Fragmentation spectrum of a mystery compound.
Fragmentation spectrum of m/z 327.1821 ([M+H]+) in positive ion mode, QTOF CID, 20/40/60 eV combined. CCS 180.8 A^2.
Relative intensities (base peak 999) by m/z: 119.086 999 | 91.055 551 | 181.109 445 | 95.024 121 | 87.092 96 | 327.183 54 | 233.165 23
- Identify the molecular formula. C18H22N4O2
- Proposed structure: CC(C)(C(=O)N1CCN(C(=O)c2cn[nH]c2)CC1)c1ccccc1
